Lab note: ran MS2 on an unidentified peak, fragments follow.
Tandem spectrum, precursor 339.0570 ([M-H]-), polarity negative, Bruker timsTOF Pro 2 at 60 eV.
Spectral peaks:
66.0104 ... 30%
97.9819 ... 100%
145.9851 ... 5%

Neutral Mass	340.0639
Precursor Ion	C11H14F3N4OS2-
Fragments	145.9851 C3H4N3S2-, 97.9819 C2N3S-
Formula	C11H15F3N4OS2
Rdbe	5
Groups	urea; thioether; trifluoromethyl
Smiles	CSc1nsc(NC(=O)NC2CCCC(C(F)(F)F)C2)n1
Name	3-[3-(methylsulfanyl)-1,2,4-thiadiazol-5-yl]-1-[3-(trifluoromethyl)cyclohexyl]urea
